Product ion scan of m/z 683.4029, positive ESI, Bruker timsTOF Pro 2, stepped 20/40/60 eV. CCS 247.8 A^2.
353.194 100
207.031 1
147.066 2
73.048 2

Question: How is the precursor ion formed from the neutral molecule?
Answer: [2M+Na]+
Question: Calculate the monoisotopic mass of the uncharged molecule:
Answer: 330.2056
Question: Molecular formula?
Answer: C18H26N4O2
Question: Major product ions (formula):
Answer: 353.194 C18H26N4NaO2+
Question: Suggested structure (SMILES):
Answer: C(=O)(C1CC(=O)N(C2CC2)C1)N1CCCC1Cn1nc(C)cc1C
